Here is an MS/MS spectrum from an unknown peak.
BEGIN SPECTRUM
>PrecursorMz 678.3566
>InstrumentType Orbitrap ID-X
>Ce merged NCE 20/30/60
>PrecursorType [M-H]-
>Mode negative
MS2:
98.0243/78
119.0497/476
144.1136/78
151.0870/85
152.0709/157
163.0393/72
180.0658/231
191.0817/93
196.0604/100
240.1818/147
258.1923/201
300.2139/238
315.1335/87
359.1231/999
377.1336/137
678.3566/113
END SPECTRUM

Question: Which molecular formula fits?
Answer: C30H49N9O9
Question: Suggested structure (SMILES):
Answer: CC(C)C(NC(=O)C(CC(=O)O)NC(=O)C(CCCCN)NC(=O)C(N)CCCN=C(N)N)C(=O)NC(Cc1ccc(O)cc1)C(=O)O
Question: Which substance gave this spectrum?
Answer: Thymopentin
